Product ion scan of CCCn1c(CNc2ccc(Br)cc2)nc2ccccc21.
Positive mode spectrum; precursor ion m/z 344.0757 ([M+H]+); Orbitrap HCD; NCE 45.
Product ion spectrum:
  133.0633/14
  168.9646/100 = C7H6Br+
  222.1026/8 = C14H12N3+
  302.0286/19 = C14H13BrN3+
  344.0750/5 = C17H19BrN3+
